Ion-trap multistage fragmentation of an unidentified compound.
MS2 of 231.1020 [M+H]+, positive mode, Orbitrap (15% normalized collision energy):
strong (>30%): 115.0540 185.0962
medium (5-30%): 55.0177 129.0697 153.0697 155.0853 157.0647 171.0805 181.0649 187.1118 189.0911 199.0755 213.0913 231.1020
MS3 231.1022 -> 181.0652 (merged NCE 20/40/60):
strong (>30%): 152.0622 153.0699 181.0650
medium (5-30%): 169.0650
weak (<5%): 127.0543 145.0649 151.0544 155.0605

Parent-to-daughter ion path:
C14H15O3+ -(CH6O2)-> C13H9O+
Formula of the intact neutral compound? C14H14O3
SMILES: COC1=CC(=O)OC(C=Cc2ccccc2)C1
What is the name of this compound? Kawain
